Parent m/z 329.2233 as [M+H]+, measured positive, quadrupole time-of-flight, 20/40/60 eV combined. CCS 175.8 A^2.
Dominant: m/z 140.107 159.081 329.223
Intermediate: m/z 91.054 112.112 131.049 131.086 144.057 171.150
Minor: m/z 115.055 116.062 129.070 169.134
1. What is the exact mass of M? 328.2151
2. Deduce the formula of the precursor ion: C20H29N2O2+
3. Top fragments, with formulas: 159.081 C11H11O+, 140.107 C8H14NO+, 131.049 C9H7O+
4. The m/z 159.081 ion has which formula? C11H11O+
5. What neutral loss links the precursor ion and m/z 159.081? C9H18N2O
6. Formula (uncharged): C20H28N2O2
7. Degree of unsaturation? 8
8. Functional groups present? amide; tertiary amine; benzene ring; piperidine; furan
9. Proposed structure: CCc1oc2ccccc2c1CN(C)C(=O)C1(C)CCN(C)CC1
10. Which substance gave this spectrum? N-[(2-ethyl-1-benzofuran-3-yl)methyl]-N,1,4-trimethylpiperidine-4-carboxamide
